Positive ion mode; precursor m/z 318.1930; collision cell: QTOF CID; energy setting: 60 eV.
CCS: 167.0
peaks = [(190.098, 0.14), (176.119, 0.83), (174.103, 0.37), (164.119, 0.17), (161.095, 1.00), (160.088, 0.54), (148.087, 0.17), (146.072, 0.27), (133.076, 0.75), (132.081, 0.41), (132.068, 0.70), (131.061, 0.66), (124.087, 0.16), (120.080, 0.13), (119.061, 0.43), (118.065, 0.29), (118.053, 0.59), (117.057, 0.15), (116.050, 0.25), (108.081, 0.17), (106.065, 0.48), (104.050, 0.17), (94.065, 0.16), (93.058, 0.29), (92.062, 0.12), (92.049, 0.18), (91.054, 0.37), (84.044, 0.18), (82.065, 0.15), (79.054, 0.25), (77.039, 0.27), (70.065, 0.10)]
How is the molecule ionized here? [M+H]+. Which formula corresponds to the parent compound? C16H23N5O2. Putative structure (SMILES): CC(=O)N1CC(C(=O)N2CCCC2c2ccc(N(C)C)nn2)C1.
